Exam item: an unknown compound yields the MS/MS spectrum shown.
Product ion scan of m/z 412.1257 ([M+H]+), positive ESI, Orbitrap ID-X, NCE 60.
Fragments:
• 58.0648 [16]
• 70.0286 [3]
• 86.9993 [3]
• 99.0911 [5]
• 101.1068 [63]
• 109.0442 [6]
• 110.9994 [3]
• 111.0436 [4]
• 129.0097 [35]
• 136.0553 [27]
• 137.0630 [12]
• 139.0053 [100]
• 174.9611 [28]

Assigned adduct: [M+H]+. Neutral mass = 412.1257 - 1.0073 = 411.1184 Da.
94 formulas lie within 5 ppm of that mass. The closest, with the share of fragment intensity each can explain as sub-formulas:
C19H23ClFN3O2S +0.2 ppm, 100%
C18H23FN3O3PS +0.6 ppm, 100%
C14H20F3N5O4S -0.9 ppm, 100%
C17H19F2N5O3S +1.8 ppm, 100%
Both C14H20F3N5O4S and C19H23ClFN3O2S rationalize the MS/MS pattern to the same extent, and the correct formula is C19H23ClFN3O2S (+0.2 ppm, RDBE 9).
The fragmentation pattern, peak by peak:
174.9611 C6H4ClO2S+, loss of C13H20FN3
136.0553 C8H7FN+, loss of C11H17ClN2O2S
109.0442 C7H6F+, loss of C12H18ClN3O2S; fluorobenzyl
101.1068 C5H13N2+, loss of C14H11ClFNO2S
99.0911 C5H11N2+, loss of C14H13ClFNO2S
58.0648 C3H8N+, loss of C16H16ClFN2O2S
Explained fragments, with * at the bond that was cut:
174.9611 *S(=O)(=O)c1ccc(Cl)cc1
136.0553 *NCC(*)c1ccc(F)cc1
109.0442 *C(*)c1ccc(F)cc1
101.1068 *N1CCN(C)CC1
Correct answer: CN1CCN(C(CNS(=O)(=O)c2ccc(Cl)cc2)c2ccc(F)cc2)CC1 with formula C19H23ClFN3O2S
